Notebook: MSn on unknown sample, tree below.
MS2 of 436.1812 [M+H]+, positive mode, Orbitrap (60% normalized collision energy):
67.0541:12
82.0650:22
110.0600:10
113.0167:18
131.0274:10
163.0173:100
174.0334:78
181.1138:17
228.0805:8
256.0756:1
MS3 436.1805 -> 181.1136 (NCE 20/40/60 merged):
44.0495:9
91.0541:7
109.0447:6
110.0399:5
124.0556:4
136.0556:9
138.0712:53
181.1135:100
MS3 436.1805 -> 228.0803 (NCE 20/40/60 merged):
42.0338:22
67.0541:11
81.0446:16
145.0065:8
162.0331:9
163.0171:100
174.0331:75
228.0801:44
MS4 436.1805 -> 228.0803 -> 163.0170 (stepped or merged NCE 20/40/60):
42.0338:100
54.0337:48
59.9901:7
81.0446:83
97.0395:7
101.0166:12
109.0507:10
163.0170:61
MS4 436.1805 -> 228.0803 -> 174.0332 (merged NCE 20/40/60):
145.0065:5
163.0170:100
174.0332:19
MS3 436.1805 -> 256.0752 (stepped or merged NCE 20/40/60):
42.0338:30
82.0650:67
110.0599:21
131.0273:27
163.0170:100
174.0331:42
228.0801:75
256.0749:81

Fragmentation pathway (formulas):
C20H27FN5O3S+ -(C10H13N3O3S)-> C10H14FN2+
C20H27FN5O3S+ -(C11H13FN2O)-> C9H14N3O2S+ -(C4H6)-> C5H8N3O2S+
C20H27FN5O3S+ -(C10H13FN2)-> C10H14N3O3S+
Q: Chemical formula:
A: C20H26FN5O3S
Q: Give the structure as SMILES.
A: Cn1cnc(S(=O)(=O)N2CCC(C(=O)N3CCN(c4ccc(F)cc4)CC3)CC2)c1
Q: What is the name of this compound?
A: 1-(4-FLUOROPHENYL)-4-{1-[(1-METHYL-1H-IMIDAZOL-4-YL)SULFONYL]PIPERIDINE-4-CARBONYL}PIPERAZINE
